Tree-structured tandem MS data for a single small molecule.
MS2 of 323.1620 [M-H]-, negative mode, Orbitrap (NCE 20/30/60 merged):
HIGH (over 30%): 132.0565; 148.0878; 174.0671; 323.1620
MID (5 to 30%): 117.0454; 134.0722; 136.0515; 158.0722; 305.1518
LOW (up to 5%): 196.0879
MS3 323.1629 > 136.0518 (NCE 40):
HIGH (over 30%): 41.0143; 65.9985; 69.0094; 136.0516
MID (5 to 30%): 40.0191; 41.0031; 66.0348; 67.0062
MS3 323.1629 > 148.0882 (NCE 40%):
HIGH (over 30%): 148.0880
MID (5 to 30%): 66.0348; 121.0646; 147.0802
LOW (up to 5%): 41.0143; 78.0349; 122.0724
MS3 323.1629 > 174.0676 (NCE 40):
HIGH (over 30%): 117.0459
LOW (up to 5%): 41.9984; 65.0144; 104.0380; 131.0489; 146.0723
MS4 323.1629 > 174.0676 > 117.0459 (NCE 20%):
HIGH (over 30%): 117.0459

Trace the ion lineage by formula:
C17H19N6O- -(C11H13N3)-> C6H6N3O-
C17H19N6O- -(C9H9N3O)-> C8H10N3-
C17H19N6O- -(C8H11N3)-> C9H8N3O- -(C2H3NO)-> C7H5N2-
Elemental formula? C17H20N6O
Proposed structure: Cc1cc(NCC2CCC(c3nc(C4CC4)n[nH]3)O2)c(C#N)cn1
